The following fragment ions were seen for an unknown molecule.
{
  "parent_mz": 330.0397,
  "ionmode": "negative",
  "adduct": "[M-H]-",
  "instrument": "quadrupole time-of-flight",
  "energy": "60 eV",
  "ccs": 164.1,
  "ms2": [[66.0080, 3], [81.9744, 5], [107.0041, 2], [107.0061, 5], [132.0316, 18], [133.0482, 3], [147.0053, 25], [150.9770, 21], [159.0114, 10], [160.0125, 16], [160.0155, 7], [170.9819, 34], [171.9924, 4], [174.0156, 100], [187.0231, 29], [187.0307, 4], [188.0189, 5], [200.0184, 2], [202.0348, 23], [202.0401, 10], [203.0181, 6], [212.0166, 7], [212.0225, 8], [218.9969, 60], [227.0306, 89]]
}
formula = C10H8F3N7OS
smiles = COCc1nnc(Sc2cc(C(F)(F)F)nc3ncnn23)[nH]1
